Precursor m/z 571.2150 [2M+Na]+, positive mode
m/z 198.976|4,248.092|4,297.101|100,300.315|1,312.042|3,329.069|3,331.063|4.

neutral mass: 274.1118
formula: C15H15FN2O2
fragments: 297.101 C15H15FN2NaO2+
instrument: Bruker timsTOF Pro 2
collision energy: 20/40/60 eV combined
ccs: 226.8
